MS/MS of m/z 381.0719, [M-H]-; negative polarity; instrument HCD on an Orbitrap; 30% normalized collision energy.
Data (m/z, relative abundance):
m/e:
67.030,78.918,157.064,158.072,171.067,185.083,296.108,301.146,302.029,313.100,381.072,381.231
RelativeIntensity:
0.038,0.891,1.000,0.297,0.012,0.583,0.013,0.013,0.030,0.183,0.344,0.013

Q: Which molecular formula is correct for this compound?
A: C19H19BrN4
Q: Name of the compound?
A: {[1-(3-bromophenyl)cyclopropyl]methyl}[(1H-imidazol-2-yl)(pyridin-3-yl)methyl]amine
Q: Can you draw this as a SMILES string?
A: Brc1cccc(C2(CNC(c3cccnc3)c3ncc[nH]3)CC2)c1
